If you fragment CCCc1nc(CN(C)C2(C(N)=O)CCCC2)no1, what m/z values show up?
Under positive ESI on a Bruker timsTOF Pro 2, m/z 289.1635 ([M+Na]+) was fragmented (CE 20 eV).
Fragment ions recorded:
(98.0969 999); (127.1236 564); (155.1185 462); (177.1003 47); (289.1640 844)
Collision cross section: 169.2
